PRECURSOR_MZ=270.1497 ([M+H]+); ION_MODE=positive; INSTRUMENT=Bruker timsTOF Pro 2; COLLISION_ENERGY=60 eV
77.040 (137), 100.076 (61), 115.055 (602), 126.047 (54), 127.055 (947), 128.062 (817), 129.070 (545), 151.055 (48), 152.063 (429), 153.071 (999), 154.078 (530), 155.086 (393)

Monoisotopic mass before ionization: 269.1416
Candidate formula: C17H19NO2
Major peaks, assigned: 154.078 C12H10+; 153.071 C12H9+; 129.070 C10H9+; 128.062 C10H8+; 127.055 C10H7+
Proposed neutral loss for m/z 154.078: C5H10NO2
Resolved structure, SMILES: O=C(O)C1CCCN1CCc1ccc2ccccc2c1
